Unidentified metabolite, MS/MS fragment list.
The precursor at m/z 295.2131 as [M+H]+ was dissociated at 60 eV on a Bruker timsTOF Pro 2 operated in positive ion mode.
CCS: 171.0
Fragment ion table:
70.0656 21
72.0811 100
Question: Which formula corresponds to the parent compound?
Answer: C15H26N4O2
Question: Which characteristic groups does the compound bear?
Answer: amide, tertiary amine, pyrazole
Question: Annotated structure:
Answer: CCC1(C(=O)Nc2ccn(CCN(C)C)n2)CCOCC1
